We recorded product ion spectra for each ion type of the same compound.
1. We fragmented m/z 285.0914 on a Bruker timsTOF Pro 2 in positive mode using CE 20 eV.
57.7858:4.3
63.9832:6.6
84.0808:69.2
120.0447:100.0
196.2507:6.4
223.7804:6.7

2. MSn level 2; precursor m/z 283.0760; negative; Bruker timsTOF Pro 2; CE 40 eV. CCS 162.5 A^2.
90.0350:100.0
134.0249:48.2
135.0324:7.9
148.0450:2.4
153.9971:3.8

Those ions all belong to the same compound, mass 284.0841 from 285.0914 as [M+H]+; 284.0833 from 283.0760 as [M-H]-.
FORMULA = C12H16N2O4S
FRAGMENTS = from the [M-H]- precursor, 153.9971 C6H4NO2S-, 135.0324 C7H5NO2-, 134.0249 C7H4NO2-, 90.0350 C6H4N-
SMILES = O=C(O)c1cccc(NS(=O)(=O)N2CCCCC2)c1
